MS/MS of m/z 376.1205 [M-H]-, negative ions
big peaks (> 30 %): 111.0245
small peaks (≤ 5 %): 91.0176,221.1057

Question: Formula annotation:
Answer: C19H20FNO6
Question: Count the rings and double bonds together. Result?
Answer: 10
Question: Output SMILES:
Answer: O=C(NC(C(=O)O)C1CCCOC1)c1ccc(COc2ccc(F)cc2)o1
Question: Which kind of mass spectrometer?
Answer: Bruker timsTOF Pro 2
Question: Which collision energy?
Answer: 40 eV
Question: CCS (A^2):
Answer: 202.3
